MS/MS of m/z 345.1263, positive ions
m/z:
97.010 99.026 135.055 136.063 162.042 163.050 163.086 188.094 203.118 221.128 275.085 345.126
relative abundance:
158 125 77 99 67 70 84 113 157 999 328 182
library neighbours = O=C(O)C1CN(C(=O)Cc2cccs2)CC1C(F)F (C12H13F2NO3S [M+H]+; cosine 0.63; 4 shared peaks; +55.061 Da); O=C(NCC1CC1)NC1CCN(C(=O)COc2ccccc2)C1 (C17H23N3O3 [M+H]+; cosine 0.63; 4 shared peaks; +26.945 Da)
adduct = [M+H]+
formula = C18H20N2O3S
fragments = 275.085 C14H15N2O2S+; 221.128 C12H17N2O2+; 203.118 C12H15N2O+; 188.094 C11H12N2O+; 163.086 C9H11N2O+; 136.063 C7H8N2O+; 99.026 C5H7S+; 97.010 C5H5S+
smiles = CN1C(=O)C(C)(C)COc2ccc(NC(=O)Cc3cccs3)cc21
instrument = Orbitrap ID-X, MSn scans merged into one pseudo-MS2
collision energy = stepped or merged NCE 15/20/40/60
